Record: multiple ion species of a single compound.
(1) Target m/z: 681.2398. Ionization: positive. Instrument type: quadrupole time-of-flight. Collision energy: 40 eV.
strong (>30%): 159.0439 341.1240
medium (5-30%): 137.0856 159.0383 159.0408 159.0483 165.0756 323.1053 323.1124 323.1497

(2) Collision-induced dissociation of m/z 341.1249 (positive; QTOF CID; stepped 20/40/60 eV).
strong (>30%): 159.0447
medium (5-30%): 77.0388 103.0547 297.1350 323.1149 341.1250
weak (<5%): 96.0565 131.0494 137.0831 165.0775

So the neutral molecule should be 340.1163 from 681.2398 as [2M+H]+; 340.1176 from 341.1249 as [M+H]+.
Question: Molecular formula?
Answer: C17H16N4O4
Question: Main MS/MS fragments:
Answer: from the [M+H]+ precursor, 323.1149 C17H15N4O3+; 297.1350 C16H17N4O2+; 159.0447 C10H7O2+; 103.0547 C8H7+; 77.0388 C6H5+
Question: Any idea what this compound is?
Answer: 3-methyl-7-(3-methyl-1-benzofuran-2-carbonyl)-5H,6H,7H,8H-[1,2,4]triazolo[4,3-a]pyrazine-6-carboxylic acid
Question: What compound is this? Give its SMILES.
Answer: Cc1c(C(=O)N2Cc3nnc(C)n3CC2C(=O)O)oc2ccccc12
